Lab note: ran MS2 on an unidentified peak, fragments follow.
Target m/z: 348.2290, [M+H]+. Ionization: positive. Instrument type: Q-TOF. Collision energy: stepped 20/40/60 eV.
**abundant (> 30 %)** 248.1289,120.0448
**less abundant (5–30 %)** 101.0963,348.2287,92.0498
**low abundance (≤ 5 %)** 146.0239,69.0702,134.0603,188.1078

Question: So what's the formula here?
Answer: C19H29N3O3
Question: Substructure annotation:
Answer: amide; methoxy; tertiary amine; benzene ring; piperazine
Question: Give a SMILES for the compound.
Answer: C1CN(C)CCN1C(=O)c1ccc(NC(=O)C(OC)C(C)CC)cc1
Question: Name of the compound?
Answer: 2-methoxy-3-methyl-N-[4-(4-methylpiperazine-1-carbonyl)phenyl]pentanamide
